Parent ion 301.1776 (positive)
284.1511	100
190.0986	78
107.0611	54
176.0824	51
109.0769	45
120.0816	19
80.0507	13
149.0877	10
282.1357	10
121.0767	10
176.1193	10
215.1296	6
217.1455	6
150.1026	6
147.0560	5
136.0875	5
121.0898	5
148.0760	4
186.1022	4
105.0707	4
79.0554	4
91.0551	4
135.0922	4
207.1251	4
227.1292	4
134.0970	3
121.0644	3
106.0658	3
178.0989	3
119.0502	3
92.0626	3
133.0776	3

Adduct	[M+H]+
Formula	C15H20N6O
Smiles	C1CCN(Cc2cnc(C)cn2)CC1c1cc(C(N)=O)[nH]n1
Name	3-{1-[(5-methylpyrazin-2-yl)methyl]piperidin-3-yl}-1H-pyrazole-5-carboxamide
Instrument	Bruker timsTOF Pro 2
Collision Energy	40 eV
Ccs	173.7
